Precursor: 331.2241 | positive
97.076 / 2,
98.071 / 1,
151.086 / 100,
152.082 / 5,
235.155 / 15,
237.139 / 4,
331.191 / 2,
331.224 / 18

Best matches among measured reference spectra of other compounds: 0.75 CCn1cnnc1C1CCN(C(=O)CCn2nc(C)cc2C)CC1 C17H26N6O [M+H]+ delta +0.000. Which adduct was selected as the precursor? [M+H]+. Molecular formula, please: C17H26N6O. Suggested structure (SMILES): CCn1cnnc1C1CCCCN1C(=O)CCn1nc(C)cc1C. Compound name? 3-(3,5-DIMETHYL-1H-PYRAZOL-1-YL)-1-[2-(4-ETHYL-4H-1,2,4-TRIAZOL-3-YL)PIPERIDIN-1-YL]PROPAN-1-ONE. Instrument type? Orbitrap ID-X. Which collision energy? 20% (normalized).
